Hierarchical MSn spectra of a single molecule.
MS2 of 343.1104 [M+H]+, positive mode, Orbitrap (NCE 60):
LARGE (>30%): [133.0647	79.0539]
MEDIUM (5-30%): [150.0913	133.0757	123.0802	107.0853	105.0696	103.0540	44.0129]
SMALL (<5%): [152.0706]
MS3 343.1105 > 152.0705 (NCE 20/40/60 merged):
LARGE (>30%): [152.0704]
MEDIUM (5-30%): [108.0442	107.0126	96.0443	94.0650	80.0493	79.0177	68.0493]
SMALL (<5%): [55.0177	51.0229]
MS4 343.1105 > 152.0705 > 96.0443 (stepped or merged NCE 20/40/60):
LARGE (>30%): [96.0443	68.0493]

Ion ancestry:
C18H19N2O3S+ -(C10H9NOS)-> C8H10NO2+ -(C3H4O)-> C5H6NO+
Molecular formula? C18H18N2O3S
Assigned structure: CCc1ccc(C(=O)NC(=S)Nc2ccc3c(c2)OCCO3)cc1
